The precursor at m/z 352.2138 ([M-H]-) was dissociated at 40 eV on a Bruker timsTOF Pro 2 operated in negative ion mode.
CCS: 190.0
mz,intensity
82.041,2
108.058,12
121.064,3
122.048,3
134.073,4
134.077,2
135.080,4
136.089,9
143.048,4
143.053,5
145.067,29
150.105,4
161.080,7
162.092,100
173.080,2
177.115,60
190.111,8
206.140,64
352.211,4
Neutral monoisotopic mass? 353.2216. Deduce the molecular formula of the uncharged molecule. C20H27N5O. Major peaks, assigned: 206.140 C10H16N5-, 177.115 C9H13N4-, 162.092 C10H12NO-. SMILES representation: Cc1nnc(C2CN(C)CC23CN(C(=O)CCc2ccccc2C)C3)[nH]1.
